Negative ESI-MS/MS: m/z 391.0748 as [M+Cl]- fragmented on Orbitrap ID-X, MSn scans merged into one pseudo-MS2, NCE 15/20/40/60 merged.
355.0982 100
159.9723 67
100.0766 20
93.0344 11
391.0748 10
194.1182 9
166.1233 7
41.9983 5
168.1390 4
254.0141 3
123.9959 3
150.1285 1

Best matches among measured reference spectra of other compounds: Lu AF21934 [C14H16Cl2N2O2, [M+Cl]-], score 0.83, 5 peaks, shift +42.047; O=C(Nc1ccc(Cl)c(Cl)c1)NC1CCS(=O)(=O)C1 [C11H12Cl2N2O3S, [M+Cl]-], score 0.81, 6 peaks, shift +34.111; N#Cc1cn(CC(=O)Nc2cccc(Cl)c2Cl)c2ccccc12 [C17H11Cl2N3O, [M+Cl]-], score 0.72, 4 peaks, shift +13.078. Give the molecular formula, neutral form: C17H22Cl2N2O2. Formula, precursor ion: C17H22Cl3N2O2-. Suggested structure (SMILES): C1CC(C(=O)Nc2ccc(Cl)c(Cl)c2)CCN1C(=O)C(C)(C)C.
